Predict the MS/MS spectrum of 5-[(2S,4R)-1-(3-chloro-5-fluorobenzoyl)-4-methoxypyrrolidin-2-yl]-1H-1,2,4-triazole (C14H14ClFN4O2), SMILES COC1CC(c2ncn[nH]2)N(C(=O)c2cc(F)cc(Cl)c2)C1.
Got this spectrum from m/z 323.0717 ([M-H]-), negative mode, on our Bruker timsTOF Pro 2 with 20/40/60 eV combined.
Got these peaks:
```
291.0455 -- 100 C13H9ClFN4O-;
323.0717 -- 92 C14H13ClFN4O2-;
171.9975 -- 31 C7H4ClFNO-;
106.0413 -- 31 C5H4N3-;
153.9870 -- 28 C7H2ClFN-;
150.0676 -- 10 C7H8N3O-;
118.0413 -- 7 C6H4N3-;
133.0518 -- 4 C6H5N4-
```
CCS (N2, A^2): 178.6
